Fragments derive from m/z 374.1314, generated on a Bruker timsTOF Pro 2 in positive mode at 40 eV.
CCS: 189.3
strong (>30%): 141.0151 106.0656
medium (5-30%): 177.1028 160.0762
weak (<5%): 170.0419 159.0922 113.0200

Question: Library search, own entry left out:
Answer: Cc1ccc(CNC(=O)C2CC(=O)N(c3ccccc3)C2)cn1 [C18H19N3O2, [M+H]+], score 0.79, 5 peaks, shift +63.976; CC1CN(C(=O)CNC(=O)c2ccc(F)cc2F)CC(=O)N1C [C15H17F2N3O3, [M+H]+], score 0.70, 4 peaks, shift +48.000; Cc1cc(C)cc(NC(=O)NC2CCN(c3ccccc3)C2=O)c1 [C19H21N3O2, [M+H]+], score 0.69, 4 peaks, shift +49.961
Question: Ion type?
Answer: [M+H]+
Question: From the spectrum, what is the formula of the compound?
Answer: C19H17F2N3O3
Question: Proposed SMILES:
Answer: O=C(CNC(=O)c1ccc(F)c(F)c1)NC1CCN(c2ccccc2)C1=O
